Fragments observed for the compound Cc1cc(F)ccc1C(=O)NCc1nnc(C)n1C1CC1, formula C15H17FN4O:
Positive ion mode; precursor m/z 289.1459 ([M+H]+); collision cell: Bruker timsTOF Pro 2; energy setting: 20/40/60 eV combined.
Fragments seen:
{"mz": 137.0404, "int": 999}, {"mz": 289.1467, "int": 759}, {"mz": 109.0453, "int": 591}, {"mz": 83.0296, "int": 111}, {"mz": 136.0876, "int": 103}, {"mz": 96.0560, "int": 46}
